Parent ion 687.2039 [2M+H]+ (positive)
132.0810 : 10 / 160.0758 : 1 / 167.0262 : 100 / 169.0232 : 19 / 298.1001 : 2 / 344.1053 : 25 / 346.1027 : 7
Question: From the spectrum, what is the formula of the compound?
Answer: C19H18ClNO3
Question: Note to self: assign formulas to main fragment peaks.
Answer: 344.1053 C19H19ClNO3+, 167.0262 C9H8ClO+, 132.0810 C9H10N+
Question: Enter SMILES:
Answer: Cc1cc(Cl)c(C(=O)N2CCC(C(=O)O)c3ccccc32)cc1C
Question: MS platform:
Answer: Bruker timsTOF Pro 2
Question: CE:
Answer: 40 eV
Question: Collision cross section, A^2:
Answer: 239.7
